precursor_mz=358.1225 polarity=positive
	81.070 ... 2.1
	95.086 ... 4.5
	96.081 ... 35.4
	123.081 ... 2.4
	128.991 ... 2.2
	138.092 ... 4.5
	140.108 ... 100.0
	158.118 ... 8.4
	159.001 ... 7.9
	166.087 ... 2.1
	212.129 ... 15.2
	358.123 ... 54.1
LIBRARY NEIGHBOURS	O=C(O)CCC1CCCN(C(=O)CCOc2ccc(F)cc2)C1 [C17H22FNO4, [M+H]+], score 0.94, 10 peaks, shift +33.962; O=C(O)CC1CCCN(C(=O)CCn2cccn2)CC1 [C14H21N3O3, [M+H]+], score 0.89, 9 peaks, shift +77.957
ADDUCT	[M+H]+
CANDIDATE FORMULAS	C17H21ClFNO4 (+2.5 ppm), C14H18F2N5O2P (-3.9 ppm), C15H21Cl2N5O (+8.1 ppm), C14H21ClN5O2P (+8.6 ppm), C14H23Cl2F2N3O (-9.5 ppm); 86 CHNOPSFCl formulas within 10 ppm
FORMULA	C17H21ClFNO4
FRAGMENTS	212.129 C11H18NO3+; 159.001 C7H5ClFO+; 158.118 C8H16NO2+; 140.108 C8H14NO+; 96.081 C6H10N+
GROUPS	carboxylic acid, amide, benzene ring, piperidine, aryl fluoride, aryl chloride
SMILES	O=C(O)CCC1CCCN(C(=O)CCOc2ccc(F)cc2Cl)C1
NAME	3-{1-[3-(2-chloro-4-fluorophenoxy)propanoyl]piperidin-3-yl}propanoic acid
INSTRUMENT	Bruker timsTOF Pro 2
COLLISION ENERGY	stepped 20/40/60 eV
